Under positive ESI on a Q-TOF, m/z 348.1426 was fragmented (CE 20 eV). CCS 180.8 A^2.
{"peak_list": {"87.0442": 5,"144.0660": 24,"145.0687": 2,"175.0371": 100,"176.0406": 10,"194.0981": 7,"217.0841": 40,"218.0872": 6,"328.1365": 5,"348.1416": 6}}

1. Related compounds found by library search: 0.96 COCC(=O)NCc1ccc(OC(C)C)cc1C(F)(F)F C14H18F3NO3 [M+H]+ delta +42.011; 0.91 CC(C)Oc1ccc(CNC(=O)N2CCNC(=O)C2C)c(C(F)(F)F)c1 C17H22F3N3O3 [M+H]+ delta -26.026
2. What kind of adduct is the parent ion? [M+H]+
3. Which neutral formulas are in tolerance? C8H23Cl2N9O2 (+0.4 ppm), C12H22N5O5P (-1.5 ppm), C16H20F3NO4 (+2.5 ppm), C19H25NOS2 (-7.0 ppm), C14H20ClF2N5O (+8.3 ppm); 67 CHNOPSFCl formulas within 10 ppm
4. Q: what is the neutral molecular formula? C16H20F3NO4
5. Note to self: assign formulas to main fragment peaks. 217.0841 C11H12F3O+, 175.0371 C8H6F3O+, 144.0660 C6H10NO3+
6. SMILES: CC(C)Oc1ccc(CNC(=O)C2COCCO2)c(C(F)(F)F)c1
